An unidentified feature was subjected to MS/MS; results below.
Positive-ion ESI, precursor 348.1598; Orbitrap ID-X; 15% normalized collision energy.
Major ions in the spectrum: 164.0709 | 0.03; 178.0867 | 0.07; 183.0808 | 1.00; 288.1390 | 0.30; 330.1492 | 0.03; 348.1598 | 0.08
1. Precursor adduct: [M+H]+
2. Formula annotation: C22H21NO3
3. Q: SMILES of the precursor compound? O=C(O)CCc1ccc(NCc2cccc(Oc3ccccc3)c2)cc1
